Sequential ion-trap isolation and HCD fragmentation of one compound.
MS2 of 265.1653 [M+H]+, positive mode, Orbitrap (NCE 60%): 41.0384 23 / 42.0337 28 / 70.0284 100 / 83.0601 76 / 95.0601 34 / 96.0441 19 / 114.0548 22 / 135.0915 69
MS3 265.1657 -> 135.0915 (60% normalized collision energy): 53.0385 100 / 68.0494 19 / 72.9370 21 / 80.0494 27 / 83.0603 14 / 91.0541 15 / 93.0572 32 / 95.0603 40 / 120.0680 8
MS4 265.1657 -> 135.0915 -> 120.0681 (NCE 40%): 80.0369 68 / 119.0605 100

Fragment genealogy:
C13H21N4O2+ -(C5H10N2O2)-> C8H11N2+ -(CH3)-> C7H8N2+
Question: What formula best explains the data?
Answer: C13H20N4O2
Question: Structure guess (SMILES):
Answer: C(=O)(N1CCOCC1)N1CCC(n2cc(C)cn2)C1
